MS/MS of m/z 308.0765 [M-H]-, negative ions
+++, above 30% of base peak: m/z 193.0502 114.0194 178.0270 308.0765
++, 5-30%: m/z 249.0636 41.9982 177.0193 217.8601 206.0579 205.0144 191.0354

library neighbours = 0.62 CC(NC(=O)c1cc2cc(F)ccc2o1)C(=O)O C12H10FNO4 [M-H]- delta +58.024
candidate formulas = C12H21Cl2N3S (+1.5 ppm), C10H19F4NOS2 (-2.1 ppm), C14H15NO7 (-3.5 ppm), C16H9F2N5 (+3.8 ppm), C18H15NO2S (+4.6 ppm); 22 CHNOPSFCl formulas within 5 ppm
formula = C14H15NO7
fragments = 249.0636 C12H11NO5-; 193.0502 C10H9O4-; 178.0270 C9H6O4-; 177.0193 C9H5O4-; 41.9982 CNO-
class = Organoheterocyclic compounds > Benzopyrans > 1-benzopyrans
smiles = COc1c(O)c(C)cc2oc(NC(C)C(=O)O)c(O)c(=O)c12
instrument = Orbitrap ID-X
collision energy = stepped or merged NCE 20/30/60
